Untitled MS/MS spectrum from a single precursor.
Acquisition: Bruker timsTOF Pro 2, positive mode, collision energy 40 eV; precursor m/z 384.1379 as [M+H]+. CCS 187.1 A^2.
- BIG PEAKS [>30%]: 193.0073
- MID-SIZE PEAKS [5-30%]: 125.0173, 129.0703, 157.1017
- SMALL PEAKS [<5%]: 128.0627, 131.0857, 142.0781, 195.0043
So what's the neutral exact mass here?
383.1304
Which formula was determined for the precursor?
C20H22N3O3S+
Which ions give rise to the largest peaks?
193.0073 C8H5N2O2S+; 129.0703 C10H9+; 125.0173 C5H5N2S+
Suggest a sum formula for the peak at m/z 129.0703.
C10H9+
Neutral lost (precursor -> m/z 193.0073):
C12H17NO
Which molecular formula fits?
C20H21N3O3S
Anyone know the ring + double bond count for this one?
12
What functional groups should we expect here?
amide; benzene ring; thiazole; pyrimidine
Translate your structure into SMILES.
CCC1(CNC(=O)c2cnc3scc(C)n3c2=O)OCCc2ccccc21
